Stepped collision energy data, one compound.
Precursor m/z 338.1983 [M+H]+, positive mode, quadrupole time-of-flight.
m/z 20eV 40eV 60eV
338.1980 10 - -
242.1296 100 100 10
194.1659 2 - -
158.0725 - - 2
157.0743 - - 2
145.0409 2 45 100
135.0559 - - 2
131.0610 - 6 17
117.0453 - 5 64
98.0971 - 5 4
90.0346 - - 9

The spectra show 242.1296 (C14H16N3O+) as the strongest signal at low energy, with 145.0409 (C8H5N2O+) taking its place at high energy.
fragments: 242.1296 C14H16N3O+; 145.0409 C8H5N2O+; 131.0610 C8H7N2+; 117.0453 C7H5N2+
formula: C19H23N5O
smiles: Cc1cc(C)n(CC2CCCCN2C(=O)c2ccc3[nH]cnc3c2)n1
